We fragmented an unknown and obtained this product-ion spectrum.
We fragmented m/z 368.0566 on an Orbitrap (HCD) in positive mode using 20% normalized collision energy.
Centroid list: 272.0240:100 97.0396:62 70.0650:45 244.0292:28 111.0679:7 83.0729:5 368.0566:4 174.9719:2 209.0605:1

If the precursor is [M+H]+, then M = 368.0566 - 1.0073 = 367.0493 Da.
Formula: C16H15Cl2N3O3, +0.8 ppm, RDBE 10 (one of 69 candidates at 5 ppm).
Peak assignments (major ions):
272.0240 C12H12Cl2NO2+, loss of C4H4N2O
244.0292 C11H12Cl2NO+, loss of C5H4N2O2
111.0679 C6H9NO+, loss of C10H7Cl2N2O2
97.0396 C4H5N2O+, loss of C12H11Cl2NO2
70.0650 C4H8N+, loss of C12H8Cl2N2O3; pyrrolinium (proline/pyrrolidine immonium)
Q: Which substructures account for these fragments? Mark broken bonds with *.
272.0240 *C1CCN(C(=O)COc2ccc(Cl)cc2Cl)C1
111.0679 *CC(=O)N1CCC(*)C1
97.0396 *Oc1ccncn1
70.0650 *C1CCN(*)C1
The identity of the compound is O=C(COc1ccc(Cl)cc1Cl)N1CCC(Oc2ccncn2)C1, formula C16H15Cl2N3O3.
